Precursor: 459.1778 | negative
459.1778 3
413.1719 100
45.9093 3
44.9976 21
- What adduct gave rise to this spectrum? [M+HCOO]-
- MONOISOTOPIC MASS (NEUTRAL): 414.1789
- Formula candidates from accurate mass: C18H23ClN10 (+0.1 ppm), C23H30N2OS2 (-0.9 ppm), C20H28F2N2O3S (+1.8 ppm), C14H24FN10O2P (-2.3 ppm), C23H24F6 (+3.3 ppm); 66 CHNOPSFCl formulas within 5 ppm
- Write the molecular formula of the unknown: C20H28F2N2O3S
- PRECURSOR_FORMULA: C21H29F2N2O5S-
- Neutral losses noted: CH2O2 (formic acid from the adduct) to 413.1719
- Give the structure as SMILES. Cc1ccc(S(=O)(=O)N2CCCCC2)cc1C(=O)NCC1CCC(F)(F)CC1
- MS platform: Orbitrap ID-X
- Energy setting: NCE 15
